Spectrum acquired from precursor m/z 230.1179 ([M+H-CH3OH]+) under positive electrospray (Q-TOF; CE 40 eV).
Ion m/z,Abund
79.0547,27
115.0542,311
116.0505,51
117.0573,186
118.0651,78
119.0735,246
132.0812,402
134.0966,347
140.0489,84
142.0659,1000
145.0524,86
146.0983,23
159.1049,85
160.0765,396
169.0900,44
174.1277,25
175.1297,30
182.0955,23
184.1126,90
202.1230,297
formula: C15H19NO3
smiles: C(=O)(CCCC(=O)OC)N1CCc2c(C)cccc21
